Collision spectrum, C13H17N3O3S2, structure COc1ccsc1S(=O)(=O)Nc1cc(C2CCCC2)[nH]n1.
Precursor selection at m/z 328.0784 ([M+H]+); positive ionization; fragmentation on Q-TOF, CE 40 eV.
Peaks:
mz:214.0655 | ab:0.10,
mz:176.9681 | ab:0.26,
mz:162.1031 | ab:0.07,
mz:150.1031 | ab:1.00,
mz:129.0009 | ab:0.24,
mz:122.0714 | ab:0.08,
mz:114.0137 | ab:0.32,
mz:110.0716 | ab:0.67,
mz:101.0057 | ab:0.17,
mz:93.0573 | ab:0.10,
mz:85.0108 | ab:0.30,
mz:80.0497 | ab:0.14
